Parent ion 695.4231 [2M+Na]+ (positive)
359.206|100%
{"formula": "C17H28N4O3", "instrument": "Bruker timsTOF Pro 2", "collision_energy": "20 eV", "ccs": "270.0"}
